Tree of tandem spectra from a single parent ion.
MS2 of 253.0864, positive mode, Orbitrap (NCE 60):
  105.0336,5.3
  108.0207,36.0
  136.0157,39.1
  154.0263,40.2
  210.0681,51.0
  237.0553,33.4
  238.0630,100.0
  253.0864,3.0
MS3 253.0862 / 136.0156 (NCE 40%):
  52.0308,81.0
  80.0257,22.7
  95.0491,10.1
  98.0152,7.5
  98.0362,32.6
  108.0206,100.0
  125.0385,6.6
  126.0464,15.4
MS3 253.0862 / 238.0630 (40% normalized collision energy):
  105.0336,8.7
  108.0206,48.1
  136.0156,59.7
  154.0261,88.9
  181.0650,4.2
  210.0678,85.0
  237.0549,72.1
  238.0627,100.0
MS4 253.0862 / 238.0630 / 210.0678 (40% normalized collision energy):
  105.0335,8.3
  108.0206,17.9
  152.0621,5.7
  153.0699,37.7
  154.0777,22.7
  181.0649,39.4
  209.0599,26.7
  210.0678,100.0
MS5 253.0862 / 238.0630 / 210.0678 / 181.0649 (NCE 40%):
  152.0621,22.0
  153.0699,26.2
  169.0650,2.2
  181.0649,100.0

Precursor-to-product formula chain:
C16H13O3+, minus CH3 gives C15H10O3+, minus CO gives C14H10O2+, minus CHO gives C13H9O+
ADDUCT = [M+H]+
FORMULA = C16H12O3
SMILES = COc1cccc2oc(-c3ccccc3)cc(=O)c12
NAME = 5-Methoxyflavone
